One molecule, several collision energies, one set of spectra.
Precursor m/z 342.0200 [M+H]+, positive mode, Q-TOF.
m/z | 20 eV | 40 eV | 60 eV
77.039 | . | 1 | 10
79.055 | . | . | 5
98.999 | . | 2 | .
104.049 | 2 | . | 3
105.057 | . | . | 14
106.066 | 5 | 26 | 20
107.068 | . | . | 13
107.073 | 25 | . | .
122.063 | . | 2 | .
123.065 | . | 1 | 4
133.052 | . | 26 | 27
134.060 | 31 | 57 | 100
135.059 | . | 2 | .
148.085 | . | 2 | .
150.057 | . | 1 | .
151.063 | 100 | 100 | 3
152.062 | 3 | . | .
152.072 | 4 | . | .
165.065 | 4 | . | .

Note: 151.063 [C8H9NO2+] is the top peak at low CE, replaced by 134.060 [C8H8NO+] once the energy is high.
{"fragments": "151.063 C8H9NO2+; 134.060 C8H8NO+; 107.073 C7H9N+; 106.066 C7H8N+; 105.057 C7H7N+; 77.039 C6H5+", "formula": "C14H12ClNO5S", "smiles": "Cc1cc(NS(=O)(=O)c2cccc(Cl)c2O)ccc1C(=O)O", "name": "4-(3-chloro-2-hydroxybenzenesulfonamido)-2-methylbenzoic acid"}
